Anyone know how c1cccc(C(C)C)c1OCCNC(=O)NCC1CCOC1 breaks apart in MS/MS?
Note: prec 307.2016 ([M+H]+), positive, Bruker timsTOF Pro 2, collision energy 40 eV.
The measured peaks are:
{"ions": [[67.0546, 24], [70.0292, 4], [77.0386, 3], [82.0654, 3], [83.0494, 22], [85.0656, 23], [87.0554, 12], [91.0547, 4], [95.0494, 9], [99.0557, 22], [101.0710, 3], [102.0915, 56], [107.0500, 7], [119.0493, 9], [121.0305, 6], [121.0646, 4], [146.0607, 2], [153.1032, 16], [164.0706, 18], [171.1137, 100]]}
CCS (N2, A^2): 175.7
